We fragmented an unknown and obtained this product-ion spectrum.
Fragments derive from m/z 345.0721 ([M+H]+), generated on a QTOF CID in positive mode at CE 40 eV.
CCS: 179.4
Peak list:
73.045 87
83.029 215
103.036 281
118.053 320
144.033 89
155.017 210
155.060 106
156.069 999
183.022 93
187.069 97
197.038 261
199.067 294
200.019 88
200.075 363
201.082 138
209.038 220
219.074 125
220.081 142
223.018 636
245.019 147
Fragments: 245.019 C9H7F2N2O2S+; 219.074 C12H9F2N2+; 201.082 C12H10FN2+; 199.067 C12H8FN2+; 197.038 C8H9N2O2S+; 118.053 C7H6N2+; 103.036 C5H5F2+; 83.029 C5H4F+
Formula: C14H14F2N2O4S
Groups: alcohol, benzene ring
Smiles: CS(=O)(=O)c1ccc(-c2noc(C(F)(F)C3(O)CCC3)n2)cc1
Name: 1-{difluoro[3-(4-methanesulfonylphenyl)-1,2,4-oxadiazol-5-yl]methyl}cyclobutan-1-ol
